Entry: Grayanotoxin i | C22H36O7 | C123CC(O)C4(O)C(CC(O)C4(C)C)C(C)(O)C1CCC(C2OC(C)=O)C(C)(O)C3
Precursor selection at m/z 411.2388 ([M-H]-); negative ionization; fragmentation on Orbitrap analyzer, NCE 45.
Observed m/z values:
[369.2260,1000](C20H33O6-) [351.2154,609](C20H31O5-) [297.1842,473](C20H25O2-) [149.0972,371](C10H13O-) [315.1946,339](C20H27O3-) [279.1741,332] [333.2048,231](C20H29O4-) [57.0345,171](C3H5O-) [59.0137,168](C2H3O2-) [257.1535,166](C17H21O2-)
[101.0608,77](C5H9O2-) [259.1691,56](C17H23O2-) [253.1590,42] [157.0869,39](C8H13O3-) [217.1593,31] [241.1585,27] [271.1695,27](C18H23O2-) [239.1438,25] [231.1381,23](C15H19O2-)
